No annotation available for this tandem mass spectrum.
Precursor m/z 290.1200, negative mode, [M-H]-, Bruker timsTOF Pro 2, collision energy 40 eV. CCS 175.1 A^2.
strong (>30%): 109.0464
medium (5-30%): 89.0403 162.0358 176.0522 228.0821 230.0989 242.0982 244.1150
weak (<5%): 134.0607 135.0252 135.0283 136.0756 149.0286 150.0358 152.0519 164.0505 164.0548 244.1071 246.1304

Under [M-H]-, neutral M equals 290.1200 + 1.0073 = 291.1273 Da.
Mass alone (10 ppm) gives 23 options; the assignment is C16H18FNO3, error +0.7 ppm, RDBE 8.
Fragment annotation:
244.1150 C15H15FNO-, loss of formic acid (or H2O + CO) (CH2O2)
242.0982 C15H13FNO-, loss of CH4O2
230.0989 C14H13FNO-, loss of C2H4O2
228.0821 C14H11FNO-, loss of C2H6O2
176.0522 C10H7FNO-, loss of C6H10O2
162.0358 C9H5FNO-, loss of C7H12O2
136.0756 C8H10NO-, loss of C8H7FO2
134.0607 C8H8NO-, loss of C8H9FO2
109.0464 C7H6F-, loss of C9H11NO3
Match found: C16H18FNO3 / Cc1cc(F)ccc1C(=O)N1CCC2(CC1)CC2C(=O)O
